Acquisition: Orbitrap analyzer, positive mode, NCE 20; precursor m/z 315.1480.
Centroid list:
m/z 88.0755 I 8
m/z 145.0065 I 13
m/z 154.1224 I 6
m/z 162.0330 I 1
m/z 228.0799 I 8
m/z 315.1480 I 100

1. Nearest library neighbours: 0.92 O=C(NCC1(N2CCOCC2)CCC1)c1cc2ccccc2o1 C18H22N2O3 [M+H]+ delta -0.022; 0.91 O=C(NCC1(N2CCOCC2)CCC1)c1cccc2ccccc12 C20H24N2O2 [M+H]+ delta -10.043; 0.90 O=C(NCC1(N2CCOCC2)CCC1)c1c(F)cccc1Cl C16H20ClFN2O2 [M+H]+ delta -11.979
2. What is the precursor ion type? [M+H]+
3. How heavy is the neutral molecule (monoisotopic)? 314.1413
4. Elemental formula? C13H22N4O3S
5. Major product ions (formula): 228.0799 C9H14N3O2S+, 154.1224 C9H16NO+, 145.0065 C4H5N2O2S+, 88.0755 C4H10NO+
6. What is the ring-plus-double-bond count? 5
7. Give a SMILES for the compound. Cn1cc(S(=O)(=O)NCC2(N3CCOCC3)CCC2)cn1
